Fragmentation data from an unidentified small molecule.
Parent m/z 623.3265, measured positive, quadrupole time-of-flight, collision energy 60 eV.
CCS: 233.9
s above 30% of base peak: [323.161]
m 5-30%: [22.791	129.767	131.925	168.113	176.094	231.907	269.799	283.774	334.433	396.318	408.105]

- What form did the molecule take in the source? [2M+Na]+
- Which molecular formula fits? C15H20N6O
- Any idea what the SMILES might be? COCc1nc(C)cc(N2CCCC2c2ccc(N)nn2)n1
- Compound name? 6-{1-[2-(methoxymethyl)-6-methylpyrimidin-4-yl]pyrrolidin-2-yl}pyridazin-3-amine
